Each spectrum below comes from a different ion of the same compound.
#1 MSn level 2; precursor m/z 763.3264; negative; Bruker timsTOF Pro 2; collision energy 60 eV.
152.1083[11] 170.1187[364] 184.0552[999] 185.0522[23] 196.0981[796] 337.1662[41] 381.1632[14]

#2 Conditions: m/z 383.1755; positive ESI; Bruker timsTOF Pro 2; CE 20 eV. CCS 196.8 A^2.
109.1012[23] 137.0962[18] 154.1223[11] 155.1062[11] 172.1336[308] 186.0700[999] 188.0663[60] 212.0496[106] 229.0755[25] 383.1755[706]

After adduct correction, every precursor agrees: 382.1668 from 763.3264 as [2M-H]-; 382.1682 from 383.1755 as [M+H]+.
Formula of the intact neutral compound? C17H26N4O4S
For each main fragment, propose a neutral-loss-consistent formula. from the [M+H]+ precursor, 186.0700 C7H12N3OS+, 172.1336 C9H18NO2+
Proposed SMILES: CC(NC(=O)Nc1nnc(C2CCOCC2)s1)C1CC(C(=O)O)C1(C)C
